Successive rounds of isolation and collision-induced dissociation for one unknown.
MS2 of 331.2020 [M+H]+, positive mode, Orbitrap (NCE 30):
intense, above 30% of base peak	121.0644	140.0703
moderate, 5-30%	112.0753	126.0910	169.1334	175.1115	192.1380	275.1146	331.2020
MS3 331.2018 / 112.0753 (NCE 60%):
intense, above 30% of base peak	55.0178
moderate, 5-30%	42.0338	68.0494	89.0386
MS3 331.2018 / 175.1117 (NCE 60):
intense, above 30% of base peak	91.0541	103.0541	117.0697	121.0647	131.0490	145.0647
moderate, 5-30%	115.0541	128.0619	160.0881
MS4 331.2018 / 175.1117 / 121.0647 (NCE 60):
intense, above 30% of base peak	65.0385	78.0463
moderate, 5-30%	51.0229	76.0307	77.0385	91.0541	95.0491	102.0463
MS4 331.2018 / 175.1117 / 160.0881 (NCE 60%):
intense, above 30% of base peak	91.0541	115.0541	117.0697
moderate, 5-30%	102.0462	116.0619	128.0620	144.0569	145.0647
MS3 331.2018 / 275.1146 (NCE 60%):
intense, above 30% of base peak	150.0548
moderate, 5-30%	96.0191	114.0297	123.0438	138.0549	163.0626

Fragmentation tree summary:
C19H27N2O3+, minus C13H17NO2 gives C6H10NO+
C19H27N2O3+, minus C7H12N2O2 gives C12H15O+, minus C4H6 gives C8H9O+
C19H27N2O3+, minus C7H12N2O2 gives C12H15O+, minus CH3 gives C11H12O+
{"formula": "C19H26N2O3", "smiles": "COc1ccccc1CC1CCCN1C(=O)C1CCN(C)C(=O)C1"}
